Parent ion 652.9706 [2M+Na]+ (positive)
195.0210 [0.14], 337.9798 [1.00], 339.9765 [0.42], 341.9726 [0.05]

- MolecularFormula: C11H10ClN3O2S2
- What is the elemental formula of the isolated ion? C22H20Cl2N6NaO4S4+
- Any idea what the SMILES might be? CN1CCC(Sc2nnc(-c3ccc(Cl)s3)o2)C1=O
- Which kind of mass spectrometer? Bruker timsTOF Pro 2
- CE: 20/40/60 eV combined
- CCS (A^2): 236.6
